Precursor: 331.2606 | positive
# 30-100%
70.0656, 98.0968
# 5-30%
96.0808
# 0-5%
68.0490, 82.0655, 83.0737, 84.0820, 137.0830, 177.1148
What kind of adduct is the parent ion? [M+H]+
What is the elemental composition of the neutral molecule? C18H30N6
MS2 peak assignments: 98.0968 C6H12N+, 96.0808 C6H10N+, 70.0656 C4H8N+
Top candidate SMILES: CN1CCCC(N2CCN(c3cc(NCC4CC4)ncn3)CC2)C1
Instrument: Bruker timsTOF Pro 2
CE: 60 eV
CCS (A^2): 184.2
